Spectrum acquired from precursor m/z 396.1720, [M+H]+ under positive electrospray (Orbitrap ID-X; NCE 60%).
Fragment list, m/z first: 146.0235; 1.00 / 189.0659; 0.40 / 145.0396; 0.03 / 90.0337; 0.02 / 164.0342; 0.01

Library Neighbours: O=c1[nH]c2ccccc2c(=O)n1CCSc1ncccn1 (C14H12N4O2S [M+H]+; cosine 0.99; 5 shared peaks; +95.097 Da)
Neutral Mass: 395.1645
Candidate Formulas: C14H24ClF2N7O2 (-0.2 ppm), C22H22FN3O3 (+0.5 ppm), C17H25F4N3OS (-1.8 ppm), C19H26ClF4NO (+2.1 ppm), C19H29ClF3NS (-3.6 ppm); 50 CHNOPSFCl formulas within 5 ppm
Formula: C22H22FN3O3
Name: Ketanserin
Smiles: O=C(c1ccc(F)cc1)C1CCN(CCn2c(=O)[nH]c3ccccc3c2=O)CC1
